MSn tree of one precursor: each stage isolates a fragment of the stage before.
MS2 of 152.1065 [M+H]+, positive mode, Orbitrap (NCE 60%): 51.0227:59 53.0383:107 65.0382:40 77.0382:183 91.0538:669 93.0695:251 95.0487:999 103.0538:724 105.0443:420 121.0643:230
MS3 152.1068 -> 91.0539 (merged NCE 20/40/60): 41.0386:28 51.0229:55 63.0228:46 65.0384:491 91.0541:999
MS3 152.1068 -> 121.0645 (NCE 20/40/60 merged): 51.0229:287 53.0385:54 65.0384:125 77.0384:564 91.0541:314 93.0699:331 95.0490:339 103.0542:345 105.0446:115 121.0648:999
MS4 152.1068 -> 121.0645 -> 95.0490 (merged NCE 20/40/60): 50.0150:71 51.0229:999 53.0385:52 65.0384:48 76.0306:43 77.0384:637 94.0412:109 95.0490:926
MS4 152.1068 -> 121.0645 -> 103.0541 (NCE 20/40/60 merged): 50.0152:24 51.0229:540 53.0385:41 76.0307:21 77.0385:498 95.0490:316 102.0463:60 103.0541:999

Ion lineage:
C9H14NO+ -(C2H7NO)-> C7H7+
C9H14NO+ -(CH5N)-> C8H9O+ -(C2H2)-> C6H7O+
C9H14NO+ -(CH5N)-> C8H9O+ -(H2O)-> C8H7+
Which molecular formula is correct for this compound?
C9H13NO
What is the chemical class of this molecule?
Benzenoids / Benzene and substituted derivatives
What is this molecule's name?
N-Methyltyramine
Structural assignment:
c1cc(O)ccc1CCNC
